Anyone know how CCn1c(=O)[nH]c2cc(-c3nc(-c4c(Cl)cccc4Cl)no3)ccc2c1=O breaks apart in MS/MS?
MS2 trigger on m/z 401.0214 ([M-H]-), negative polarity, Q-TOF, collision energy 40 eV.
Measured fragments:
143.0254 = 7 | 159.0202 = 9 | 184.9678 = 100 | 186.0310 = 7 | 188.0593 = 20 | 202.0256 = 8 | 213.0540 = 6 | 214.0622 = 31 | 230.0577 = 4 | 256.0604 = 2 | 286.9783 = 10 | 294.0069 = 11 | 329.9833 = 11 | 365.0438 = 3 | 372.9882 = 14 | 401.0207 = 33
